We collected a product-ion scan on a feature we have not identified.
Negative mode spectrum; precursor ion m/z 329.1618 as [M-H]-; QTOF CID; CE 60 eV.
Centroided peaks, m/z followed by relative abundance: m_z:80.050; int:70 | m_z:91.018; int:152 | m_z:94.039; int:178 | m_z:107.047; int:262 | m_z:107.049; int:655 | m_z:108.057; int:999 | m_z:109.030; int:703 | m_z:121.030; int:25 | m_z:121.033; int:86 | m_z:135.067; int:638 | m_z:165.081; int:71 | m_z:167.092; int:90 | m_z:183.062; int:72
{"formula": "C17H22N4O3", "name": "4-[(3S,4S)-1-[(3,4-dihydro-2H-1,5-benzodioxepin-6-yl)methyl]-4-methoxypyrrolidin-3-yl]-1H-1,2,3-triazole", "smiles": "c1[nH]nnc1C1CN(Cc2cccc3c2OCCCO3)CC1OC"}
